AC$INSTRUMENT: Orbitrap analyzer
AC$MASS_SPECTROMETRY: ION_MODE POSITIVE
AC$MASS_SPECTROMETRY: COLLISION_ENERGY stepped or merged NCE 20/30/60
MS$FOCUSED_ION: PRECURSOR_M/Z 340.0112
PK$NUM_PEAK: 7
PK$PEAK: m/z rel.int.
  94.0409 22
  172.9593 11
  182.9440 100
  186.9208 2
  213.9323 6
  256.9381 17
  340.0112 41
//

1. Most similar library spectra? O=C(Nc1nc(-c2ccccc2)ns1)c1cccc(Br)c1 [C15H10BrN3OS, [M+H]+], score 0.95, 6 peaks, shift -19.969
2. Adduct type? [M+H]+
3. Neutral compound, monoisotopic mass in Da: 339.0041
4. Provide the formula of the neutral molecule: C13H14BrN3OS
5. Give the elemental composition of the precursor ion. C13H15BrN3OS+
6. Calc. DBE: 8
7. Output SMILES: CC(C)(C)c1nsc(NC(=O)c2ccccc2Br)n1
